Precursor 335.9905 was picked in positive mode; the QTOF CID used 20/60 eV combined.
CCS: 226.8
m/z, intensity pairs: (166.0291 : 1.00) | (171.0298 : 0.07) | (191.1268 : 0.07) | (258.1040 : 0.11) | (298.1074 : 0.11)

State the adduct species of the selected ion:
[M+H]+
Neutral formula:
C11H14BrNO4S
Sum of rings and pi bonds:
5
Substructure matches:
carboxylic acid, sulfonamide, benzene ring, aryl bromide
Structure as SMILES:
Cc1ccc(Br)cc1S(=O)(=O)NCC(C)C(=O)O
Known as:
3-(5-bromo-2-methylbenzenesulfonamido)-2-methylpropanoic acid
